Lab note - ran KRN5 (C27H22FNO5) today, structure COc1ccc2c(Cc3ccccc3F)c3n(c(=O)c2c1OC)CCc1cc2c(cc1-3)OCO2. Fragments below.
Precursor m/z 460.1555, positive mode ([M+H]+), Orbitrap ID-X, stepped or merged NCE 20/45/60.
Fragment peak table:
46.0649 (3)  107.0850 (3) [C8H11+]  109.0444 (12) [C7H6F+]  119.0850 (12)  176.0704 (4) [C10H10NO2+]
318.0763 (3) [C19H12NO4+]  321.0630 (8) [C18H11NO5+]  332.0913 (4) [C20H14NO4+]  336.0866 (5) [C19H14NO5+]  402.1141 (38) [C24H17FNO4+]
416.1298 (7) [C25H19FNO4+]  427.1218 (4) [C26H18FNO4+]  430.1086 (70) [C25H17FNO5+]  445.1321 (38) [C26H20FNO5+]  460.1555 (100) [C27H23FNO5+]
